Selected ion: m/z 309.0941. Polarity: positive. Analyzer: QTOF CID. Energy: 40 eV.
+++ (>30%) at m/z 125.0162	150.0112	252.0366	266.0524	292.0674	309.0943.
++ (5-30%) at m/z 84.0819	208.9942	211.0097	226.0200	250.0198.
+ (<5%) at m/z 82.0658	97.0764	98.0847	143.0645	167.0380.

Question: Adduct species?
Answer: [M+H]+
Question: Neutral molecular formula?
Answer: C14H17ClN4S
Question: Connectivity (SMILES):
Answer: CC1CN(c2nnc(Cc3ccc(Cl)cc3)s2)CCN1
